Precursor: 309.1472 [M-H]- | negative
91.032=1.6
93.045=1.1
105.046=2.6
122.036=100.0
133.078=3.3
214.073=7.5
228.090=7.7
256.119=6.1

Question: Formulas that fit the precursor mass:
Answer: C16H18N6O (+0.9 ppm), C13H19FN6O2 (-2.8 ppm), C15H31ClS2 (-3.5 ppm), C15H28ClFOS (+3.7 ppm), C13H24F2N2O2S (+5.9 ppm); 30 CHNOPSFCl formulas within 10 ppm
Question: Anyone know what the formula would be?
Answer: C16H18N6O
Question: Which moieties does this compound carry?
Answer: amide; nitrile; pyridine; pyrazole
Question: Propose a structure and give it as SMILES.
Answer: Cc1cc(NC(=O)c2ccc(NC3CC3)nc2)n(CCC#N)n1
Question: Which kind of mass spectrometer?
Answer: Bruker timsTOF Pro 2
Question: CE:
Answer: 40 eV
Question: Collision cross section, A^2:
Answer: 182.7
